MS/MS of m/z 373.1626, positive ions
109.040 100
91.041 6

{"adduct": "[M+H]+", "candidate_formulas": "C17H20N6O4 (+1.9 ppm), C13H28N2O8S (-3.5 ppm), C12H29ClN6OS2 (+5.5 ppm), C14H30Cl2N4OS (+9.6 ppm); 88 CHNOPSFCl formulas within 10 ppm", "formula": "C17H20N6O4", "groups": "amide, nitro, pyridine, piperidine, pyrazole", "smiles": "Cc1ncc([N+](=O)[O-])cc1C(=O)N1CCC(NC(=O)c2cnn(C)c2)CC1", "instrument": "Bruker timsTOF Pro 2", "collision_energy": "60 eV", "ccs": "205.0"}
